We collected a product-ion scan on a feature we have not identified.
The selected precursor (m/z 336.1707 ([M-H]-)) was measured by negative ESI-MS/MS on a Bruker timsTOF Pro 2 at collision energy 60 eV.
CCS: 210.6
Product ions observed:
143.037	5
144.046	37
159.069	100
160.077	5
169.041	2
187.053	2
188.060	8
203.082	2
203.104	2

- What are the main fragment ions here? 188.060 C10H8N2O2-; 160.077 C10H10NO-; 159.069 C10H9NO-; 144.046 C9H6NO-; 143.037 C9H5NO-
- MolecularFormula: C20H23N3O2
- Structural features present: amide, lactam, benzene ring, pyridine
- Inferred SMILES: Cc1ccc(C(C)(C)NC(=O)c2ccc3c(c2)C(C)(C)C(=O)N3)cn1
